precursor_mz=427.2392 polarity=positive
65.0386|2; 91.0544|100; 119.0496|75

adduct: [M+H]+
candidate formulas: C28H30N2O2 (+2.8 ppm), C23H30F4N2O (+5.9 ppm), C25H31F5 (-6.3 ppm); 89 CHNOPSFCl formulas within 10 ppm
formula: C28H30N2O2
fragments: 119.0496 C8H7O+, 91.0544 C7H7+
diagnostic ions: 91.0544 = benzyl/tropylium
smiles: Cc1ccc(N(Cc2ccccc2)C(=O)C2CCN(C(=O)c3ccccc3C)CC2)cc1
instrument: Bruker timsTOF Pro 2
collision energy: 60 eV
ccs: 210.8
